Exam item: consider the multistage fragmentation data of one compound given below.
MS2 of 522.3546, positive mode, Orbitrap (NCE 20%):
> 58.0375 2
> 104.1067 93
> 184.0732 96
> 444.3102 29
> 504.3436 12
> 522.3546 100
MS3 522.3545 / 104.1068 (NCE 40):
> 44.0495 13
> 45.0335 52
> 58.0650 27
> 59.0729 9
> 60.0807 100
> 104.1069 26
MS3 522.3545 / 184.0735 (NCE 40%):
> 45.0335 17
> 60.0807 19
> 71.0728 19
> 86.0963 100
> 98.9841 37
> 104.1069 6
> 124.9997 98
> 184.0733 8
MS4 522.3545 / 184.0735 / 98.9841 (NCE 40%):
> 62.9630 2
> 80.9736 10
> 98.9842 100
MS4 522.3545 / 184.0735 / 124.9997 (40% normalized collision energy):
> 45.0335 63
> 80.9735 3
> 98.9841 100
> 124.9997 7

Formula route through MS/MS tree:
C26H53NO7P+, minus C21H39O6P gives C5H14NO+
C26H53NO7P+, minus C21H38O3 gives C5H15NO4P+, minus C5H11N gives H4O4P+
C26H53NO7P+, minus C21H38O3 gives C5H15NO4P+, minus C3H9N gives C2H6O4P+
Question: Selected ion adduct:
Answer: [M]+
Question: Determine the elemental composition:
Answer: C26H53NO7P+
Question: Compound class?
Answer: Lipids and lipid-like molecules / Glycerophospholipids
Question: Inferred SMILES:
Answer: CCCCCCCCC=CCCCCCCCC(=O)OCC(O)COP(=O)(O)OCC[N+](C)(C)C
Question: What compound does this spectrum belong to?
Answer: 1-Oleoylglycerophosphocholine
